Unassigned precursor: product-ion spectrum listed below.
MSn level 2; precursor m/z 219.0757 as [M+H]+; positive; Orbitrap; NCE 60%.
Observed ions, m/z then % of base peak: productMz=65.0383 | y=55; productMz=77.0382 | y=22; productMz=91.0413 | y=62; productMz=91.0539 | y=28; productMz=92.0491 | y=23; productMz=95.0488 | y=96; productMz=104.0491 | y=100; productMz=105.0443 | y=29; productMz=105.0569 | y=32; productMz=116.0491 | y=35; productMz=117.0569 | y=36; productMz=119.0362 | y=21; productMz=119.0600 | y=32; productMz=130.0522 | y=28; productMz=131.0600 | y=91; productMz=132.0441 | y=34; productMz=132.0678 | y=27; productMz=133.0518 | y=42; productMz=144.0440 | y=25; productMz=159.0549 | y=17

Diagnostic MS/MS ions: 77.0382 = phenyl
Based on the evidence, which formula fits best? C11H10N2O3
Contained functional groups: carboxylic acid, methoxy, benzene ring, pyrazole
Annotation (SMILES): COc1c(C(=O)O)cnn1-c1ccccc1
